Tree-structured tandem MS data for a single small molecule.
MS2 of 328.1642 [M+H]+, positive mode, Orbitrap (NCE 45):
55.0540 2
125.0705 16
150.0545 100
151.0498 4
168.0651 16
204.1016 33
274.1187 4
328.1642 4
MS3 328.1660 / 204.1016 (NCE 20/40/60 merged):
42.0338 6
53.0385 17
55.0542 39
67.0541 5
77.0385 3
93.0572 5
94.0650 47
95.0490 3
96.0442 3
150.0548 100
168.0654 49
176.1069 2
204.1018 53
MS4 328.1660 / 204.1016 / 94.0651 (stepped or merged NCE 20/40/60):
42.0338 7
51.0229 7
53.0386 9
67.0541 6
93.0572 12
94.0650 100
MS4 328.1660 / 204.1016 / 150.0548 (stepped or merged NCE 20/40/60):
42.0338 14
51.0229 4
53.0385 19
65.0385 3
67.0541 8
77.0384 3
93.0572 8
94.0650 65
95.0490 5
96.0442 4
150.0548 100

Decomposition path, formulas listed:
C18H22N3O3+, minus C6H8N2O gives C12H14NO2+, minus C6H6O2 gives C6H8N+
C18H22N3O3+, minus C6H8N2O gives C12H14NO2+, minus C4H6 gives C8H8NO2+
Q: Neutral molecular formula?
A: C18H21N3O3
Q: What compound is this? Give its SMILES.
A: COc1ccc(NC(=O)c2c(C)cc(C)n(CC3CC3)c2=O)cn1
